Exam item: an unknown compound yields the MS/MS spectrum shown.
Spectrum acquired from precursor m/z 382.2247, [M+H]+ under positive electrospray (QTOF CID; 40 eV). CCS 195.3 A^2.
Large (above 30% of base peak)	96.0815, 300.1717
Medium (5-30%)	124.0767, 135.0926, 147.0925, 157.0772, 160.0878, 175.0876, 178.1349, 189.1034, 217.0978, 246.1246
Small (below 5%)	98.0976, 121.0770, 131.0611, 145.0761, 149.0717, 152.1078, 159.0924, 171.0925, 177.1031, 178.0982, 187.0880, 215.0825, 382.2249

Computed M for [M+H]+: 382.2247 - 1.0073 = 381.2174
Mass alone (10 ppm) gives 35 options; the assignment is C21H27N5O2, error +2.5 ppm, RDBE 11.
Explaining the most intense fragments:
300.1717 C17H22N3O2+, loss of C4H6N2
246.1246 C13H16N3O2+, loss of C8H12N2
217.0978 C12H13N2O2+, loss of C9H15N3
178.1349 C10H16N3+, loss of C11H12N2O2
175.0876 C10H11N2O+, loss of C11H17N3O
135.0926 C8H11N2+, loss of C13H17N3O2
96.0815 C6H10N+, loss of C15H18N4O2
Result: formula C21H27N5O2, SMILES Cc1cnn(C2CCN(CC(=O)N3c4ccccc4NC(=O)CC3C)CC2)c1
Isomers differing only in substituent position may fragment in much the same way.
